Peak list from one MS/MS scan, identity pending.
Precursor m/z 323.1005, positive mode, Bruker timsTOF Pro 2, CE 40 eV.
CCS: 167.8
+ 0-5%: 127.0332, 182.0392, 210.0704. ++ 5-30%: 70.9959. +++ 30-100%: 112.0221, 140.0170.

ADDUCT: [M+H]+
FORMULA: C14H18N4OS2
SMILES: Cc1nc(C)c(C(=O)N2CCCN(c3nccs3)CC2)s1
